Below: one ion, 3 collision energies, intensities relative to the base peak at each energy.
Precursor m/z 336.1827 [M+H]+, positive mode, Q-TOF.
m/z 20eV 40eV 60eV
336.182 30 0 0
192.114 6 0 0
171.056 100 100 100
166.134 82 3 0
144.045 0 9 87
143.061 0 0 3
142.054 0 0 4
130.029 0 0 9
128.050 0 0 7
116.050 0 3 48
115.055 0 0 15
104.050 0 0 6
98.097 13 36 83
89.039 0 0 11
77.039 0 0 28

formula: C19H21N5O
smiles: N1(C(=O)c2c[nH]nc2-c2ccccc2)CCC(Cn2cccn2)CC1
